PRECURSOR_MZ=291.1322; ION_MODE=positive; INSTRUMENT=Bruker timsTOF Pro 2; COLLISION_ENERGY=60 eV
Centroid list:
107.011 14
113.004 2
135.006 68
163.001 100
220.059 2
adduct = [M+H]+
formula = C13H17F3N2O2
smiles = CN(CCN1CCCC1)C(=O)c1ccoc1C(F)(F)F
name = N-methyl-N-[2-(pyrrolidin-1-yl)ethyl]-2-(trifluoromethyl)furan-3-carboxamide
